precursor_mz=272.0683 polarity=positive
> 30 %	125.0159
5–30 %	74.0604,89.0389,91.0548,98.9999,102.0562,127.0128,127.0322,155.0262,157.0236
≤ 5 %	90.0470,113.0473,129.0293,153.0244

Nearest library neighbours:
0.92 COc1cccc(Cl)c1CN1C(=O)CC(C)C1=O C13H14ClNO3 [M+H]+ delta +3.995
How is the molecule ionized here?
[M+H]+
Candidate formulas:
C10H16ClF2NOS (+0.4 ppm), C12H14ClNO4 (-0.4 ppm), C13H9N3O4 (+6.3 ppm), C8H7F2N7O2 (-7.0 ppm); 31 CHNOPSFCl formulas within 10 ppm
What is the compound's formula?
C12H14ClNO4
Assign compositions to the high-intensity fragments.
155.0262 C8H8ClO+, 125.0159 C7H6Cl+, 89.0389 C7H5+
Give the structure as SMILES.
Cc1cc(Cl)ccc1OCC(=O)N(C)CC(=O)O
MS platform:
Bruker timsTOF Pro 2
Energy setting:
40 eV
Collision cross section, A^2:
163.0
